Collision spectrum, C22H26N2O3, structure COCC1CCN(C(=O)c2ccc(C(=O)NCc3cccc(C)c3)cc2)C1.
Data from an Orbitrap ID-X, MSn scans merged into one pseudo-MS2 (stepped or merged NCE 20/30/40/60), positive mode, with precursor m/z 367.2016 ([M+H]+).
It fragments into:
mass/charge | I(rel) | label
51.023 | 120 | C4H3+
65.038 | 41 | C5H5+
77.038 | 73 | C6H5+
95.049 | 131 | C6H7O+
103.018 | 74 | C7H3O+
104.026 | 148 | C7H4O+
105.033 | 367 | C7H5O+
105.070 | 224 | C8H9+
118.065 | 46 | C8H8N+
165.070 | 48 | 
179.086 | 109 | 
180.081 | 149 | C13H10N+
181.089 | 174 | C13H11N+
196.112 | 90 | C14H14N+
252.102 | 999 | C16H14NO2+
367.201 | 150 | C22H27N2O3+
